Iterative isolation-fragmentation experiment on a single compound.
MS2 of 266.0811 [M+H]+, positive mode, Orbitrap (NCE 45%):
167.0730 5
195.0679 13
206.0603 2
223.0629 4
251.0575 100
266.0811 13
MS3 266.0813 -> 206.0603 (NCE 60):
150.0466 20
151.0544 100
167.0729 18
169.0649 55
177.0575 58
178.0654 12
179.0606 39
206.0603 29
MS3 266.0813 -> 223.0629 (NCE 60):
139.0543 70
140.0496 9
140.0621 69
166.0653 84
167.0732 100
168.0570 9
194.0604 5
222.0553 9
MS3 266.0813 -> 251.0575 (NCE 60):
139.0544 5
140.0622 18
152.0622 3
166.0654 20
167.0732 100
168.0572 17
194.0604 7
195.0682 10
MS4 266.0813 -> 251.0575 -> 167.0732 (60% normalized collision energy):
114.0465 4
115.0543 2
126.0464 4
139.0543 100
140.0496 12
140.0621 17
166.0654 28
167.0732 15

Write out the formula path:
C16H12NO3+ -(C2H4O2)-> C14H8NO+
C16H12NO3+ -(C2H3O)-> C14H9NO2+
C16H12NO3+ -(CH3)-> C15H9NO3+
{"formula": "C16H11NO3", "class": "Alkaloids and derivatives > Aristolactams", "np_class": "Alkaloids > Tyrosine alkaloids > Aporphine alkaloids", "name": "Piperolactam A", "smiles": "COc1cc2c3c(cc4ccccc4c3c1O)NC2=O", "reported_from": "Piper longum, Houttuynia cordata, Piper sanctum and others"}
